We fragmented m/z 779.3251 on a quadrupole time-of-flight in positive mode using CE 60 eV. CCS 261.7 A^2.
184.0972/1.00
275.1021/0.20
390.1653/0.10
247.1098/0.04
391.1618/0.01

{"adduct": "[2M+H]+", "formula": "C19H23N3O6", "fragments": "390.1653 C19H24N3O6+; 275.1021 C14H15N2O4+; 184.0972 C9H14NO3+", "groups": "carboxylic acid, amide, methoxy, benzene ring, pyrrolidine, pyrimidine", "smiles": "C1CC(C(=O)O)N(C(=O)CCCn2cnc3cc(OC)c(OC)cc3c2=O)C1"}
